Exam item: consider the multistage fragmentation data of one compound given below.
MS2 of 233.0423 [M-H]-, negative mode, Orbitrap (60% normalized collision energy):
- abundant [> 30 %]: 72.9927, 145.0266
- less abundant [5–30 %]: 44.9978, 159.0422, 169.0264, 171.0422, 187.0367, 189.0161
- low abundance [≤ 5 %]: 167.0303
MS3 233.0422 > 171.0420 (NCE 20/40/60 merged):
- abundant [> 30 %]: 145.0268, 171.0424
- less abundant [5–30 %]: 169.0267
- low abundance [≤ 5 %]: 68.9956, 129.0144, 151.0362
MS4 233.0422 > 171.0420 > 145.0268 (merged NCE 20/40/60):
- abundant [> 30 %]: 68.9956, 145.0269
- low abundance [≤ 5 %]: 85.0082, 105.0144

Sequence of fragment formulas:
C10H8F3O3- -(CH2O3)-> C9H6F3- -(C2H2)-> C7H4F3-
- So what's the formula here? C10H9F3O3
- Output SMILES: O=C(O)C(O)Cc1cccc(C(F)(F)F)c1
